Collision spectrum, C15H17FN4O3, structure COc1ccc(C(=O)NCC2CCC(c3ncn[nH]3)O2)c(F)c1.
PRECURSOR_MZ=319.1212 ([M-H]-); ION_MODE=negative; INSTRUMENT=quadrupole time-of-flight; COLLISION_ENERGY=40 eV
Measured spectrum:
- intense, above 30% of base peak: 108.0565 [C5H6N3-]
- moderate, 5-30%: 105.0348 [C7H5O-], 147.0329, 175.0282
- faint, below 5%: 96.0189 [C3H2N3O-], 125.0397, 147.0555, 190.0626
CCS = 173.9
